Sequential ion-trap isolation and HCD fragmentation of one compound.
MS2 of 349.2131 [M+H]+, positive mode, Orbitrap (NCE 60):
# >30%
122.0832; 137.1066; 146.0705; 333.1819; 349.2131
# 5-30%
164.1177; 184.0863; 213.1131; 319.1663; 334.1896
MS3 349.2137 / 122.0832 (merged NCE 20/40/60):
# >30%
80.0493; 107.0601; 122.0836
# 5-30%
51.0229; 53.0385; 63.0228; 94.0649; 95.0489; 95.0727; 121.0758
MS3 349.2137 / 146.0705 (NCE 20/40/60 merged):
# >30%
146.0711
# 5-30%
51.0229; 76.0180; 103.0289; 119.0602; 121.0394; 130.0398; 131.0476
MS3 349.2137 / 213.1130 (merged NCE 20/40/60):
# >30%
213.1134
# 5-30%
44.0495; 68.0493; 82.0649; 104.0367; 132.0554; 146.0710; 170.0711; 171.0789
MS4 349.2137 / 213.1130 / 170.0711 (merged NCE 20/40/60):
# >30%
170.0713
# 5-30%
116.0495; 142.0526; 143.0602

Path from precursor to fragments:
C20H25N6+, minus C13H15N4 gives C7H10N2+
C20H25N6+, minus C12H17N3 gives C8H8N3+
C20H25N6+, minus C8H12N2 gives C12H13N4+, minus C2H5N gives C10H8N3+
Determine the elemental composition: C20H24N6
Suggested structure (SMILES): CC(C)(C)c1ccc(N2CC3CN(c4ccc(C#N)nc4)CC3C2)nn1
